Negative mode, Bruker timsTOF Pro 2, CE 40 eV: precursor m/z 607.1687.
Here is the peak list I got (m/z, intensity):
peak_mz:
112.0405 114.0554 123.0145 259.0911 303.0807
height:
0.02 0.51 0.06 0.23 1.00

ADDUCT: [2M-H]-
FORMULA: C15H16N2O3S
SMILES: O=C(O)C1CCN(C(=O)CCc2nc3ccccc3s2)C1
